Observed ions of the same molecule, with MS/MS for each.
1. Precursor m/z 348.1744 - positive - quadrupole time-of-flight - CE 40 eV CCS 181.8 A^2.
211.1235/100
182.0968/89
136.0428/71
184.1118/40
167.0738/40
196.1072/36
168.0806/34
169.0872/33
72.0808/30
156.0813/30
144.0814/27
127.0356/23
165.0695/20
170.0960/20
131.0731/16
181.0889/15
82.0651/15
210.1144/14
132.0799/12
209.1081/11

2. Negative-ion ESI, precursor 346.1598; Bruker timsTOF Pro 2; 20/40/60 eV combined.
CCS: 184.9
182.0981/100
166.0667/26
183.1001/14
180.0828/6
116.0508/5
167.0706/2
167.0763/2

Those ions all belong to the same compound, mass 347.1671 from 348.1744 as [M+H]+, 347.1671 from 346.1598 as [M-H]-.
{"formula": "C18H25N3O2S", "fragments": "from the [M-H]- precursor, 182.0981 C13H12N-; 180.0828 C13H10N-; 166.0667 C12H8N-; 116.0508 C8H6N-", "smiles": "CCN(CC)S(=O)(=O)N1CC=C(c2c(C)[nH]c3ccccc23)CC1"}
